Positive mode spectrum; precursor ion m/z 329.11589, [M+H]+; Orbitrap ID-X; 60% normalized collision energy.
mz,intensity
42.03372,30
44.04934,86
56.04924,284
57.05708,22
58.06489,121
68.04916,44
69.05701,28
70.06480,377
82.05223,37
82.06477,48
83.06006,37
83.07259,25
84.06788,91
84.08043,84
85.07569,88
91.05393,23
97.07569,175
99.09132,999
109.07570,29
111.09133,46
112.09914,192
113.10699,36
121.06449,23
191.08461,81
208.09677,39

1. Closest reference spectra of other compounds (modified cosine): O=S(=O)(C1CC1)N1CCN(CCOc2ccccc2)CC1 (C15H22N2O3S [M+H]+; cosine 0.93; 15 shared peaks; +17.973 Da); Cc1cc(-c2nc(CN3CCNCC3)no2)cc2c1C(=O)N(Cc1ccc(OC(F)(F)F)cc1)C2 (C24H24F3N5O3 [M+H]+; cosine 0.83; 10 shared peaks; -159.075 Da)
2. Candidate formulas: C17H25ClS2 (0.0 ppm), C14H20N2O5S (-2.1 ppm), C15H21O6P (+3.2 ppm), C10H13F5N6O (+4.6 ppm); 34 CHNOPSFCl formulas within 5 ppm
3. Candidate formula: C14H20N2O5S
4. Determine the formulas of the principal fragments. 112.09914 C6H12N2+, 99.09132 C5H11N2+, 97.07569 C5H9N2+, 70.06480 C4H8N+, 56.04924 C3H6N+
5. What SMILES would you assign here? CS(=O)(=O)N1CCN(CCOc2cccc(C(=O)O)c2)CC1
